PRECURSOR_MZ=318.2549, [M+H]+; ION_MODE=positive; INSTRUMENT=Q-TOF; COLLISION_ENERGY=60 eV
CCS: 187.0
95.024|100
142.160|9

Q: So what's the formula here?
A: C19H31N3O
Q: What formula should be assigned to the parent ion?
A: C19H32N3O+
Q: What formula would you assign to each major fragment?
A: 142.160 C9H20N+; 95.024 C4H3N2O+
Q: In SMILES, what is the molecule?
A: CC(C)(C)CC1CCN(C(=O)c2ccn(C3CCCCC3)n2)C1
Q: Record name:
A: 1-cyclohexyl-3-[3-(2,2-dimethylpropyl)pyrrolidine-1-carbonyl]-1H-pyrazole
